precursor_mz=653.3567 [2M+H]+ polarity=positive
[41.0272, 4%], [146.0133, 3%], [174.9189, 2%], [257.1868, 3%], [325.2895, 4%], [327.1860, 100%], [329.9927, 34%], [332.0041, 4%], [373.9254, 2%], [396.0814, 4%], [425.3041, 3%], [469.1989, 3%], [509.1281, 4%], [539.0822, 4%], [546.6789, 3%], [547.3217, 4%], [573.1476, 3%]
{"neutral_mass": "326.1743", "formula": "C18H22N4O2", "fragments": "41.0272 C2H3N+", "rdbe": "10", "smiles": "Cc1cccc(CC(=O)NC2CCC(=O)NC2c2cncn2C)c1", "instrument": "Bruker timsTOF Pro 2", "collision_energy": "40 eV", "ccs": "227.1"}
